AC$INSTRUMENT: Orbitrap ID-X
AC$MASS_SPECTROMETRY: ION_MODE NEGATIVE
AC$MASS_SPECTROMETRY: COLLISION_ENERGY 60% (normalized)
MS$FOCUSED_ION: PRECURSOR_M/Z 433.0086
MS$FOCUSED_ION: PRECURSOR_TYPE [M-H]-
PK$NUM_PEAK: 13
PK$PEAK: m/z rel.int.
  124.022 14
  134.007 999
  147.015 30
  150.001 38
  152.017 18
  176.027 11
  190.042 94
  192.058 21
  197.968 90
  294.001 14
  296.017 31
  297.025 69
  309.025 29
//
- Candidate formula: C19H15ClN2O4S2
- Output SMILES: O=C(O)CCCc1cc2cc(Cl)ccc2n1S(=O)(=O)c1ccc2ncsc2c1
- Which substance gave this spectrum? Lanifibranor
